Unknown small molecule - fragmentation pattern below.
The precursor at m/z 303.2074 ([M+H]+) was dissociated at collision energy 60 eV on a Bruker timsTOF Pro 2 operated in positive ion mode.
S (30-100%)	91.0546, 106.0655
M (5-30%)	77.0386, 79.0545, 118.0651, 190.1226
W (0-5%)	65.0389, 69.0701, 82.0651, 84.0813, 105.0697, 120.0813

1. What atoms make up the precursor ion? C18H27N2O2+
2. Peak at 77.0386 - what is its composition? C6H5+
3. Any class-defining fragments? 91.0546 = benzyl/tropylium; 84.0813 = tetrahydropyridinium (piperidine type); 77.0386 = phenyl
4. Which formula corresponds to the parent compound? C18H26N2O2
5. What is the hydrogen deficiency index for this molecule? 7
6. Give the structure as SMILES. NC(C(=O)N1CCC(OC2CCCC2)CC1)c1ccccc1
